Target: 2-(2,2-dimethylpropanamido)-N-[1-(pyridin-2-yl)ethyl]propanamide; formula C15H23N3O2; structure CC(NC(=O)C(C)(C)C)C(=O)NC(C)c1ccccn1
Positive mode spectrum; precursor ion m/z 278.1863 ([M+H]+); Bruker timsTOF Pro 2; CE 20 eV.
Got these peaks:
<MZ>106.0654 123.0921 128.1074 156.1024 177.1029 278.1867</MZ>
<y>0.22 1.00 0.23 0.15 0.03 0.18</y>
<assignment>"C7H8N+" "C7H11N2+" "C7H14NO+" "C8H14NO2+" "C10H13N2O+" "C15H24N3O2+"</assignment>
